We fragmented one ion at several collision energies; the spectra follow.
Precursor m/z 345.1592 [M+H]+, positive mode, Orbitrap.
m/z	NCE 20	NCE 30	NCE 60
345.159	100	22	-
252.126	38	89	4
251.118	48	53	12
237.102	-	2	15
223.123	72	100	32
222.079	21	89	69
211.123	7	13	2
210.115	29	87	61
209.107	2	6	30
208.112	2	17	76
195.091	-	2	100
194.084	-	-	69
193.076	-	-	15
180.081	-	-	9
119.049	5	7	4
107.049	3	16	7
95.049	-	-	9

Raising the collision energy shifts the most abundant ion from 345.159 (C22H21N2O2+) to 195.091 (C13H11N2+).
Q: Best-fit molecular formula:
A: C22H20N2O2
Q: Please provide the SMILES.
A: CCn1c2ccccc2c2cc(NC(=O)COc3ccccc3)ccc21
